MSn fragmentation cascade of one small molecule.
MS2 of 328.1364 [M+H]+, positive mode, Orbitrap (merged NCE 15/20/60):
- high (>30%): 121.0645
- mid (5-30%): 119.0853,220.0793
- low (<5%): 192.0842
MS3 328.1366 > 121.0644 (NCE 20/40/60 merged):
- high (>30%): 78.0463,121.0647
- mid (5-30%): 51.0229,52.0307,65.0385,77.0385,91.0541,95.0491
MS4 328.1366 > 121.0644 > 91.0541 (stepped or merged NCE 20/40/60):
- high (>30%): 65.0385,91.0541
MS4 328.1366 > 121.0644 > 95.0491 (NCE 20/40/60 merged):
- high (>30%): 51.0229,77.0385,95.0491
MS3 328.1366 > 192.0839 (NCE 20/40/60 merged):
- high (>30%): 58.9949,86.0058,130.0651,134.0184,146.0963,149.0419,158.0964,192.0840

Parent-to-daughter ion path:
C19H22NO2S+ -(C11H13NOS)-> C8H9O+ -(CH2O)-> C7H7+
C19H22NO2S+ -(C11H13NOS)-> C8H9O+ -(C2H2)-> C6H7O+
C19H22NO2S+ -(C8H8O2)-> C11H14NS+
What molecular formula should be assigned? C19H21NO2S
Inferred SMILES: c1cc(OC)ccc1CN1C(=O)CSC1c1ccc(CC)cc1
